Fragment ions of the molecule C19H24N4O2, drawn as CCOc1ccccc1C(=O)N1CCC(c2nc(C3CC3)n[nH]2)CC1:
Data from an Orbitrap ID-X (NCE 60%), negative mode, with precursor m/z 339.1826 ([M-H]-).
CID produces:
strong (>30%): 191.129 [C10H15N4-] 162.103 [C9H12N3-]
medium (5-30%): 189.114 [C10H13N4-] 174.103 [C10H12N3-] 162.055 [C9H8NO2-] 147.079 [C8H9N3-] 136.040 [C7H6NO2-] 134.072 [C7H8N3-] 118.029 [C7H4NO-] 93.034 [C6H5O-] 44.998 41.998 [CNO-]
